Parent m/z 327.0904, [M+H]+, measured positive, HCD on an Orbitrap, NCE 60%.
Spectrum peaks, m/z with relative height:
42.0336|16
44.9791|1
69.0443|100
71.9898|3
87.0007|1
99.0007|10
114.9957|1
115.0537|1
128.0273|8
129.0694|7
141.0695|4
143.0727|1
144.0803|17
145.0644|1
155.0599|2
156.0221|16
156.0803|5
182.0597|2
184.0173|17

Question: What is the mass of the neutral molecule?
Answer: 326.0837
Question: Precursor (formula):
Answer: C16H15N4O2S+
Question: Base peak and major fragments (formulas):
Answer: 184.0173 C6H6N3O2S+, 156.0221 C5H6N3OS+, 144.0803 C10H10N+, 129.0694 C10H9+, 128.0273 C4H6N3S+, 42.0336 C2H4N+
Question: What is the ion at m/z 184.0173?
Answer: C6H6N3O2S+
Question: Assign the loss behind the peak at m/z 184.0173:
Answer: C10H9N
Question: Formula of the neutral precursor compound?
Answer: C16H14N4O2S
Question: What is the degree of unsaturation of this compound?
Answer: 12
Question: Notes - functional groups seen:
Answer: amide, thioether, benzene ring
Question: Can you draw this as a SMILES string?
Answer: Cc1n[nH]c(SCC(=O)Nc2ccc3ccccc3c2)nc1=O
